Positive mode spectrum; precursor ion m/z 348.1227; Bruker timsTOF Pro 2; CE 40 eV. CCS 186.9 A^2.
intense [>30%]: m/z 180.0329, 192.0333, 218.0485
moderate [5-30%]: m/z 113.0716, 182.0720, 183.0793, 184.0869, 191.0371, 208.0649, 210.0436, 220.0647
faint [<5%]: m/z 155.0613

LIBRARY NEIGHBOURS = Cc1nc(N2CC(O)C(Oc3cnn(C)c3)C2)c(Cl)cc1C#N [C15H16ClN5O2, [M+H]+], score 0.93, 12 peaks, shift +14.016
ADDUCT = [M+H]+
FORMULA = C16H18ClN5O2
FRAGMENTS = 218.0485 C11H9ClN3+; 192.0333 C9H7ClN3+; 180.0329 C8H7ClN3+
GROUPS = alcohol, nitrile, pyridine, pyrrolidine, pyrazole, aryl chloride
SMILES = CCn1cc(OC2CN(c3nc(C)c(C#N)cc3Cl)CC2O)cn1
